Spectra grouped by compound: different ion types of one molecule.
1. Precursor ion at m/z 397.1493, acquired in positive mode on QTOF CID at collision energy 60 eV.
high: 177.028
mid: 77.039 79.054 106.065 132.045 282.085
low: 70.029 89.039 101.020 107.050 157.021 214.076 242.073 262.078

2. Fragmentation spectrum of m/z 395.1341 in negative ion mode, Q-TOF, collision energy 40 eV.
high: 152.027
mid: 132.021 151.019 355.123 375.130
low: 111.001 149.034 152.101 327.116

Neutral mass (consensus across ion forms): 396.1420 from 397.1493 as [M+H]+; 396.1414 from 395.1341 as [M-H]-
{"formula": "C18H19F3N4O3", "fragments": "from the [M+H]+ precursor, 282.085 C13H11F3N3O+; 177.028 C6H4F3N2O+; 132.045 C8H6NO+; 106.065 C7H8N+; 77.039 C6H5+", "smiles": "Cc1ccc(NC(=O)c2c(C(F)(F)F)n[nH]c2C)cc1C(=O)N1CCOCC1"}
